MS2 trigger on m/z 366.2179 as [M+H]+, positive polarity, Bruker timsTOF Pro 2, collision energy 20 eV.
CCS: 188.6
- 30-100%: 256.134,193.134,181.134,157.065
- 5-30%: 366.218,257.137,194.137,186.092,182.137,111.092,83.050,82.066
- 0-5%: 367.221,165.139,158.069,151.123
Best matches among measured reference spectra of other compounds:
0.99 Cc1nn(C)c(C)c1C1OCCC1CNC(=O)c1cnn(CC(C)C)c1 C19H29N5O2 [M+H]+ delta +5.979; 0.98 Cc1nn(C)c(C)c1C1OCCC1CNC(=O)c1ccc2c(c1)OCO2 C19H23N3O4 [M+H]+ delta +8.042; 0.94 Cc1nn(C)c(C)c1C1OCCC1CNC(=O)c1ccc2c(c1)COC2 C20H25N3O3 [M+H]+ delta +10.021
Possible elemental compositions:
C22H27N3O2 (+0.8 ppm), C16H33Cl2N5 (-1.9 ppm), C15H32FN5S2 (+6.3 ppm); 33 CHNOPSFCl formulas within 10 ppm
Provide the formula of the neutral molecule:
C22H27N3O2
Major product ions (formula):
256.134 C16H18NO2+; 193.134 C11H17N2O+; 181.134 C10H17N2O+; 157.065 C11H9O+; 83.050 C5H7O+
Functional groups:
amide, benzene ring, pyrazole
Canonical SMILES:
Cc1nn(C)c(C)c1C1OCCC1CNC(=O)c1ccc2c(c1)CCC=C2
